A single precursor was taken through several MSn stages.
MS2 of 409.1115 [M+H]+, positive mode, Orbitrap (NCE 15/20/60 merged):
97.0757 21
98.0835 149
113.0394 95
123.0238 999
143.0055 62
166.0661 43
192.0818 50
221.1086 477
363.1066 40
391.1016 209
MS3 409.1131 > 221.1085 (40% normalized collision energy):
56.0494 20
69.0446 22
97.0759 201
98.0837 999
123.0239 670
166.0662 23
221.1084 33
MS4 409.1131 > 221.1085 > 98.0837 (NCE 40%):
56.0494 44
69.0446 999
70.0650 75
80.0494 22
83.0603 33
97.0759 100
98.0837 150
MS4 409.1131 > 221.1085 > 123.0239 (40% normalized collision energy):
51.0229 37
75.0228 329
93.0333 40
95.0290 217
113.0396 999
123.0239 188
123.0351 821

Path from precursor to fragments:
C20H20ClF2N2O3+ -(C8H6ClFO2)-> C12H14FN2O+ -(C7H4FO)-> C5H10N2+
C20H20ClF2N2O3+ -(C8H6ClFO2)-> C12H14FN2O+ -(C5H10N2)-> C7H4FO+
Formula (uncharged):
C20H19ClF2N2O3
Structure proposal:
O=C(c1ccc(F)cc1)N1CCCN(C(=O)C(O)c2ccc(Cl)cc2F)CC1
